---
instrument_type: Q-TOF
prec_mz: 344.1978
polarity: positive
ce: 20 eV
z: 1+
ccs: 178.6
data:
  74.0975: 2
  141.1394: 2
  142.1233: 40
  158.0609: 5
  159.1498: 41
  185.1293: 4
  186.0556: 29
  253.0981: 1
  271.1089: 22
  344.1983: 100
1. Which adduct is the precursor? [M+H]+
2. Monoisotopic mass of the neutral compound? 343.1896
3. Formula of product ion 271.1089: C15H15N2O3+
4. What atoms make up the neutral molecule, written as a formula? C19H25N3O3
5. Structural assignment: CCN(CC)C(=O)CCCNC(=O)Cc1cc2ccccc2c(=O)[nH]1
